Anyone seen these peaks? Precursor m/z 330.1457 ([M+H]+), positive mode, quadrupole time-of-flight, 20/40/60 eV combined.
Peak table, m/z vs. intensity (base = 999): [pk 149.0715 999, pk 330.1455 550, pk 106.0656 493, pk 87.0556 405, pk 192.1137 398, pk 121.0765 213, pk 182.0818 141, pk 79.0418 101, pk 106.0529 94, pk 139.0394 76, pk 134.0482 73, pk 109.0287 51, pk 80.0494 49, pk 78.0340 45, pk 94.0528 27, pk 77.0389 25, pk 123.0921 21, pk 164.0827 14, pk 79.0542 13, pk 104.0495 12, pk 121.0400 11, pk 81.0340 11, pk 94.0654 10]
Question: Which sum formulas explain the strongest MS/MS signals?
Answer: 192.1137 C10H14N3O+; 182.0818 C9H12NO3+; 149.0715 C8H9N2O+; 121.0765 C7H9N2+; 106.0656 C7H8N+; 106.0529 C6H6N2+; 87.0556 C3H7N2O+; 79.0418 C5H5N+
Question: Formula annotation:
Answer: C17H19N3O4
Question: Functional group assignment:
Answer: urea; benzene ring; pyridine
Question: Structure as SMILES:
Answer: CC(NC(=O)NCCOc1ccc2c(c1)OCO2)c1cccnc1
